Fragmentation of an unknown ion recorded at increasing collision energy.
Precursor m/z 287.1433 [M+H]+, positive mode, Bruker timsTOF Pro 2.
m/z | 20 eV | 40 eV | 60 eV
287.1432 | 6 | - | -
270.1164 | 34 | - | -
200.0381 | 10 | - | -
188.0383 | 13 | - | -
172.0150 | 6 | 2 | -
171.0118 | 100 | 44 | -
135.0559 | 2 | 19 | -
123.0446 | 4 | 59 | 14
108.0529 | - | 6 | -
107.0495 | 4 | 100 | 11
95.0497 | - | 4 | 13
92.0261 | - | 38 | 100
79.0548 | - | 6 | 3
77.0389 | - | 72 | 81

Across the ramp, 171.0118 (C7H7O3S+) is the base peak at the low end and 92.0261 (C6H4O+) at the high end.
Formula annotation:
C13H22N2O3S
Proposed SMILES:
CCC(N)(CC)CNS(=O)(=O)c1ccc(OC)cc1
